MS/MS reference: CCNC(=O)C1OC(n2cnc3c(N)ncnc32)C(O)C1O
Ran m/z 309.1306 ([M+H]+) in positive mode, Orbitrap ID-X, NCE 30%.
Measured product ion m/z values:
abundant [over 30%] | 136.0618
less abundant [5 to 30%] | 85.0284
low abundance [up to 5%] | 174.0762 / 236.0781 / 264.0731
